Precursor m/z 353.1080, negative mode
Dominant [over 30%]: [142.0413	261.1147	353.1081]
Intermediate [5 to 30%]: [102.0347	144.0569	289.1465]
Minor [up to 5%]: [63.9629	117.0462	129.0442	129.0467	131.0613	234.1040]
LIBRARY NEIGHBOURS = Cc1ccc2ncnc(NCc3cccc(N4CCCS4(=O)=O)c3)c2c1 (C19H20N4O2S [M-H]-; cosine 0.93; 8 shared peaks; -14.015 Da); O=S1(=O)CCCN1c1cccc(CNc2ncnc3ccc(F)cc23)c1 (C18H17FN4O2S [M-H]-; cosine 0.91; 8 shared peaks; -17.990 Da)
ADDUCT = [M-H]-
NEUTRAL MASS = 354.1150
FORMULA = C18H18N4O2S
FRAGMENTS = 289.1465 C18H17N4-; 261.1147 C16H13N4-; 234.1040 C15H12N3-; 144.0569 C8H6N3-; 142.0413 C8H4N3-; 117.0462 C7H5N2-; 102.0347 C7H4N-
GROUPS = aniline nitrogen; sulfonamide; benzene ring; pyrimidine
SMILES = c1ccc2c(NCc3cccc(N4CCCS4(=O)=O)c3)ncnc2c1
INSTRUMENT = Bruker timsTOF Pro 2
COLLISION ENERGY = 20/40/60 eV combined
CCS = 180.2
